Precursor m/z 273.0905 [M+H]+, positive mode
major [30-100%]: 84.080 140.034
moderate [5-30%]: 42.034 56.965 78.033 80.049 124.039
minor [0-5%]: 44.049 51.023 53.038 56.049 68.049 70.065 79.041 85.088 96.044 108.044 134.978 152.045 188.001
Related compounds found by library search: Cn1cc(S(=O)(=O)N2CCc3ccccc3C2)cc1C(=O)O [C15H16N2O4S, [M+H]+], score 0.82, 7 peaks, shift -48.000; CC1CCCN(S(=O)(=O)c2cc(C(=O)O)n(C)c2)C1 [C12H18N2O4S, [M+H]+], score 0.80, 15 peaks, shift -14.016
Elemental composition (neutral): C11H16N2O4S
Which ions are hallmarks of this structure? 84.080 = tetrahydropyridinium (piperidine type)
Detected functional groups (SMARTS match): carboxylic acid; sulfonamide; piperidine
What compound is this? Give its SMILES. Cn1cc(S(=O)(=O)N2CCCCC2)cc1C(=O)O
Instrument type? Orbitrap ID-X
Which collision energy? NCE 60
